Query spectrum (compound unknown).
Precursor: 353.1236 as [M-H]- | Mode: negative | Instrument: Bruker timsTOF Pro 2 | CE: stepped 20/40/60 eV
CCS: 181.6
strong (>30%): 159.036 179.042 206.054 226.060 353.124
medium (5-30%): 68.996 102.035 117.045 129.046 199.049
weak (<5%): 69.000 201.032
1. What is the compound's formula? C16H17F3N4O2
2. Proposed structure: O=C(NCC1CCCO1)Nc1cnn(-c2ccccc2)c1C(F)(F)F
